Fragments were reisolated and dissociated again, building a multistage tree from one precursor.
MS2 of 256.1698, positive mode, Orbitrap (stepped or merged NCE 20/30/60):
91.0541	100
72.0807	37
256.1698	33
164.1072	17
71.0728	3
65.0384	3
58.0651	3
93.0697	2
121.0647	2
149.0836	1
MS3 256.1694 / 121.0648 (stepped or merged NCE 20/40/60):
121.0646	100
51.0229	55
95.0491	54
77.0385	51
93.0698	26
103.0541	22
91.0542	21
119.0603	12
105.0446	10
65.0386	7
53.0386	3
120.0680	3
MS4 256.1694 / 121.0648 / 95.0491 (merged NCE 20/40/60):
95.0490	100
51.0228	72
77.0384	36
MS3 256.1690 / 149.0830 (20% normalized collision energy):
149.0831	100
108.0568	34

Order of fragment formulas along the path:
C17H22NO+, minus C9H13N gives C8H9O+, minus C2H2 gives C6H7O+
C17H22NO+, minus C8H11 gives C9H11NO+
ADDUCT	[M]+
FORMULA	C17H22NO+
CLASS	Phenylmethylamines
NAME	Bephenium
SMILES	C[N+](C)(CCOc1ccccc1)Cc1ccccc1
